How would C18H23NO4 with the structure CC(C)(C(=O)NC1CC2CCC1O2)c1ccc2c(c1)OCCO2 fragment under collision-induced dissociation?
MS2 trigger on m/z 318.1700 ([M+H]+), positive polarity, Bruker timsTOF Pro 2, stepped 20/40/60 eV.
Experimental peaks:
| m/z | rel. int. |
|---|---|
| 77.0390 | 57 |
| 79.0546 | 84 |
| 97.0652 | 20 |
| 136.0523 | 25 |
| 137.0605 | 43 |
| 149.0604 | 195 |
| 154.1234 | 144 |
| 177.0920 | 999 |
| 182.1179 | 22 |
| 318.1706 | 861 |
Collision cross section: 177.2
